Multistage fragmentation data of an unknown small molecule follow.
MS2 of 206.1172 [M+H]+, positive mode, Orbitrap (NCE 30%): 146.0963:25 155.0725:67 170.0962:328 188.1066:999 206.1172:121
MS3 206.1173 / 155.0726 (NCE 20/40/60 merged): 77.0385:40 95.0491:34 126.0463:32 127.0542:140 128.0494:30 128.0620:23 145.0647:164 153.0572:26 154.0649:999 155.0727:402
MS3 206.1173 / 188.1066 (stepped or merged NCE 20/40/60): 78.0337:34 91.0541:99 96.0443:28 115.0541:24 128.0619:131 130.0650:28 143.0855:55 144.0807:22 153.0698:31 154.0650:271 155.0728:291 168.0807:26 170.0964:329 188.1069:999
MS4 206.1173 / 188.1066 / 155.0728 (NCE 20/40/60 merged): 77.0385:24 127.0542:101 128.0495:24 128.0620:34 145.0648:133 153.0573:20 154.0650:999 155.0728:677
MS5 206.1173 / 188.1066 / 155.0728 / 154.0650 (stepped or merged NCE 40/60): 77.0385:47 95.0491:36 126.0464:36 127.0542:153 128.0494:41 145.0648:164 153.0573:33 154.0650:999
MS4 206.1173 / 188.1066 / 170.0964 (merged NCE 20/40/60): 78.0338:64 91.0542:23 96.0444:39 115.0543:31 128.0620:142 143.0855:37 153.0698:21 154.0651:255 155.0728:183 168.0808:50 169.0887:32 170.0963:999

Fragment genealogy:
C12H16NO2+, minus CH7O2 gives C11H9N+
C12H16NO2+, minus H2O gives C12H14NO+, minus CH5O gives C11H9N+, minus H gives C11H8N+
C12H16NO2+, minus H2O gives C12H14NO+, minus H2O gives C12H12N+
What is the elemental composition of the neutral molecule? C12H15NO2. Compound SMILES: Cc1ccc(N2CCCC2)c(C(=O)O)c1.
